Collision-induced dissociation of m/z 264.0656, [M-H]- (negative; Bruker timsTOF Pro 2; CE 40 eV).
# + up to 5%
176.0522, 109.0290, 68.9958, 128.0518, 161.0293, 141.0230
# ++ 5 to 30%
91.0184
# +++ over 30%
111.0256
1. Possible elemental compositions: C11H11F4NO2 (+1.1 ppm), C14H10F3NO (+5.4 ppm), C9H11N7OS (-6.4 ppm); 27 CHNOPSFCl formulas within 10 ppm
2. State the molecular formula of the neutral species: C11H11F4NO2
3. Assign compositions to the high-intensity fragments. 111.0256 C6H4FO-; 91.0184 C6H3O-
4. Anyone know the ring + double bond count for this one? 5
5. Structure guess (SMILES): CC(Oc1ccccc1F)C(=O)NCC(F)(F)F
